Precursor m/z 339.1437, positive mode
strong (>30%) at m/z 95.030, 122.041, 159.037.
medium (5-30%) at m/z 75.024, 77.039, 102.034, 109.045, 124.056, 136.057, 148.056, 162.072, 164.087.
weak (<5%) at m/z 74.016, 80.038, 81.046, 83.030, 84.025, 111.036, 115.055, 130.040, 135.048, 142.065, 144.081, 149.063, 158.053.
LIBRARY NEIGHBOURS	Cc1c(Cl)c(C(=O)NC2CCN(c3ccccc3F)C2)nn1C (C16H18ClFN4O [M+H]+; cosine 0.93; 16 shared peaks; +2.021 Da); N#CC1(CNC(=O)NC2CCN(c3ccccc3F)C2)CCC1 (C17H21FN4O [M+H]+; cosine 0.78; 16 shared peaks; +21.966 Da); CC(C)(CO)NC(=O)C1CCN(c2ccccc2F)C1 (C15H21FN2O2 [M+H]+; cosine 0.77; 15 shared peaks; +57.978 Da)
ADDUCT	[M+H]+
CANDIDATE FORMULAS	C12H19N8O2P (-1.3 ppm), C16H17F3N4O (+2.9 ppm), C18H23FO3S (+3.6 ppm), C11H23F4N2O3P (-5.4 ppm); 56 CHNOPSFCl formulas within 10 ppm
FORMULA	C16H17F3N4O
PRECURSOR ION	C16H18F3N4O+
DIAGNOSTIC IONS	109.045 = fluorobenzyl
SMILES	Cn1nc(C(=O)NC2CCN(c3ccccc3F)C2)cc1C(F)F
INSTRUMENT	Bruker timsTOF Pro 2
COLLISION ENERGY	60 eV
